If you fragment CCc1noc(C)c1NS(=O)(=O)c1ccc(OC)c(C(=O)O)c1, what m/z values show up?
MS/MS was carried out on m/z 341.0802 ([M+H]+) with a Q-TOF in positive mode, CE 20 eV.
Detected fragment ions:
mz,intensity
83.0616,2
109.0541,4
110.0610,5
125.0717,10
126.0797,63
142.0750,2
151.0401,33
167.0349,18
199.0068,22
215.0017,100
259.1087,2
323.0704,41
341.0810,17
Collision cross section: 173.4
